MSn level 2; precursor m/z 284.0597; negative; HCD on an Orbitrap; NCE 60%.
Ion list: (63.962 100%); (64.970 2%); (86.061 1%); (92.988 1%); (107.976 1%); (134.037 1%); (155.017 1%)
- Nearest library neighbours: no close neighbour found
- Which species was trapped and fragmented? [M-H]-
- Which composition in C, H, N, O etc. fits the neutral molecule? C12H15NO5S
- Structural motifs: carboxylic acid; alcohol; sulfonamide; benzene ring; pyrrolidine
- What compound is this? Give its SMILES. O=C(O)c1cccc(CS(=O)(=O)N2CCC(O)C2)c1
